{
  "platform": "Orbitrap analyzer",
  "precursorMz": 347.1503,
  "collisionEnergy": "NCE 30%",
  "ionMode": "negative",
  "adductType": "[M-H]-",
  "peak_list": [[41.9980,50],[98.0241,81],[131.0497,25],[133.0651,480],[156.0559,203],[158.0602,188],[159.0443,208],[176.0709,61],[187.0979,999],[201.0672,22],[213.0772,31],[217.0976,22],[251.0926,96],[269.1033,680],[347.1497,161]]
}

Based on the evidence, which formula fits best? C20H20N4O2
Can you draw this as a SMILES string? N(Cc1cccnc1-c1cnn(C)c1)C(=O)CCC(=O)c1ccccc1
